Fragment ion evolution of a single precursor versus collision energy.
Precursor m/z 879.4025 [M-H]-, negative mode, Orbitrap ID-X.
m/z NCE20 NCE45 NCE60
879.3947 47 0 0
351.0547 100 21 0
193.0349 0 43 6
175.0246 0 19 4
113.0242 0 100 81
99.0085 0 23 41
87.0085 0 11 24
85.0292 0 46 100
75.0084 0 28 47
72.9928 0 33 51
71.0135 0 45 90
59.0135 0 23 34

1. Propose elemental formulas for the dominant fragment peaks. 193.0349 C6H9O7-, 175.0246 C6H7O6-, 113.0242 C5H5O3-, 99.0085 C4H3O3-, 87.0085 C3H3O3-, 85.0292 C4H5O2-, 75.0084 C2H3O3-, 72.9928 C2HO3-
2. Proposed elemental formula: C44H64O18
3. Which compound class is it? Prenol lipids / Terpene glycosides
4. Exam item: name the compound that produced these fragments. 22-Acetoxyglycyrrhizin
5. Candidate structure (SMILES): O(C1OC(C(=O)O)C(O)C(O)C1OC1OC(C(=O)O)C(O)C(O)C1O)C1CCC2(C)C(CCC3(C)C2C(=O)C=C2C4CC(C)(C(=O)O)CC(OC(C)=O)C4(C)CCC23C)C1(C)C
6. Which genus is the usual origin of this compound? Glycyrrhiza
